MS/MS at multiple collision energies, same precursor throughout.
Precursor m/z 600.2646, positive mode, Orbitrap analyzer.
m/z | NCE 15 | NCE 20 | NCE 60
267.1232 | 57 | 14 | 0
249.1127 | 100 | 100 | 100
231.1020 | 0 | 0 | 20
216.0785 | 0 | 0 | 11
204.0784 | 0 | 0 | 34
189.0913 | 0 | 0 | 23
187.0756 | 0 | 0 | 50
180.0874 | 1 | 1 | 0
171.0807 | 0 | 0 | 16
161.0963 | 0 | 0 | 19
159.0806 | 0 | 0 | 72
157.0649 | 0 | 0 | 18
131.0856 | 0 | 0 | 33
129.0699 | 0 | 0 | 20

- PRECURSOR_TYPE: [M+NH4]+
- Which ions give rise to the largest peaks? 267.1232 C14H19O5+; 249.1127 C14H17O4+; 231.1020 C14H15O3+; 216.0785 C13H12O3+; 204.0784 C12H12O3+; 189.0913 C12H13O2+; 187.0756 C12H11O2+; 159.0806 C11H11O+
- Which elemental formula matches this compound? C28H38O13
- What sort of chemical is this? Lignans, neolignans and related compounds / Lignan glycosides
- Compound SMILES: COc1cc(C2c3cc(OC)c(OC4OC(CO)C(O)C(O)C4O)c(OC)c3CC(CO)C2CO)cc(OC)c1O
